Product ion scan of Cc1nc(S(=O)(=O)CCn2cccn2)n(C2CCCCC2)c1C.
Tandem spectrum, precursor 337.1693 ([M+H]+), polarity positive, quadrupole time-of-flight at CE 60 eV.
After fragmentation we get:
30-100%: 96.068	97.076	143.028	187.054 | 5-30%: 81.045	95.060	97.040	111.056	112.063	161.039 | 0-5%: 115.033	145.025
CCS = 173.8
